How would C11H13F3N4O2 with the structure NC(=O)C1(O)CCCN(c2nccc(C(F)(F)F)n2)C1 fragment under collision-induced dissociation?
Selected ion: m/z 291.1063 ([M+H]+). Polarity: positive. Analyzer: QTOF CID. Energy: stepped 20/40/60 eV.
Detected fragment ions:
176.0442 38 C8H6N3O2+
190.0600 9 C9H8N3O2+
202.0598 12 C8H7F3N3+
228.0752 12 C10H9F3N3+
230.0910 17 C10H11F3N3+
246.0865 100 C10H11F3N3O+
291.1070 39 C11H14F3N4O2+
CCS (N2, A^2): 157.2
